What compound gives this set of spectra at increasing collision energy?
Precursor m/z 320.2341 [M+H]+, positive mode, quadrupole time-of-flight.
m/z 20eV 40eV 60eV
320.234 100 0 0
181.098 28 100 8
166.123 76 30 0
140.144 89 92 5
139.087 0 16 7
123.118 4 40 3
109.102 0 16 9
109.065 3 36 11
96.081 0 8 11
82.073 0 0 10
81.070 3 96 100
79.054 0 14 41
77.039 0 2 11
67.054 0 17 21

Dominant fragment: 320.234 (C18H30N3O2+) at low energy, 81.070 (C6H9+) at high energy.
fragments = 181.098 C9H13N2O2+, 166.123 C10H16NO+, 140.144 C9H18N+, 139.087 C7H11N2O+, 123.118 C9H15+, 109.102 C8H13+, 109.065 C7H9O+, 96.081 C6H10N+
formula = C18H29N3O2
smiles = Cc1noc(C)c1CCCNC(=O)N1CC(C)C2CCCCC21
